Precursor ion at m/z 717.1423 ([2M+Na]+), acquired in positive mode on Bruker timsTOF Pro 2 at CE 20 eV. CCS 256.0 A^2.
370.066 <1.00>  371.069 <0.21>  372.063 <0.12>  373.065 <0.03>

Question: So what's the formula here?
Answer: C16H17N3O2S2
